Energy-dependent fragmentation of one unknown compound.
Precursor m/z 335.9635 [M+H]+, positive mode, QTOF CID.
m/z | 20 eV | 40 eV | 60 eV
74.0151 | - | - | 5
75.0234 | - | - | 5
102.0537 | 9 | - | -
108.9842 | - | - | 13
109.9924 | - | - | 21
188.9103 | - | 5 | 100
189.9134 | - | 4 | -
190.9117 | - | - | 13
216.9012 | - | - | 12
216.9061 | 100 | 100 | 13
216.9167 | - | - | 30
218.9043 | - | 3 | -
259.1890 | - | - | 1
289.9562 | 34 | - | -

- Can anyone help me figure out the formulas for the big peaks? 289.9562 C10H10BrClNO2+; 188.9103 C6H3BrCl+; 109.9924 C6H3Cl+; 108.9842 C6H2Cl+
- What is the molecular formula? C11H11BrClNO4
- Proposed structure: N(CC(C)(O)C(=O)O)C(=O)c1ccc(Br)cc1Cl
